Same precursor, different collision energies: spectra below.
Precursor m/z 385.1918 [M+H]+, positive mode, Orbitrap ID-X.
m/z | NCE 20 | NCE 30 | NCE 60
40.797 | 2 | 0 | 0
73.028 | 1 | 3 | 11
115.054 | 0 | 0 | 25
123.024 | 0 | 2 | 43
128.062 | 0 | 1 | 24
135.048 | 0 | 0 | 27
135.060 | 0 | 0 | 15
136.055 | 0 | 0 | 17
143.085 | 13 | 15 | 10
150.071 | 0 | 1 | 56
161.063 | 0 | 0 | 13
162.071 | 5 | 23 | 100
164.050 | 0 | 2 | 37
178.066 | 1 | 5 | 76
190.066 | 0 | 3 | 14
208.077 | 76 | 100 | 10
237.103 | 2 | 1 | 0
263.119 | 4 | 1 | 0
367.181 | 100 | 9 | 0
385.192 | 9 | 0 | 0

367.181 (C22H24FN2O2+) dominates at low energy and 162.071 (C10H9FN+) at high energy.
Fragments: 367.181 C22H24FN2O2+; 208.077 C11H11FNO2+; 190.066 C11H9FNO+; 178.066 C10H9FNO+; 164.050 C9H7FNO+; 162.071 C10H9FN+; 161.063 C10H8FN+; 150.071 C9H9FN+
Formula: C22H25FN2O3
Smiles: O=C(NCC1(C(O)c2ccccc2)CC1)c1cc(F)ccc1N1CCOCC1
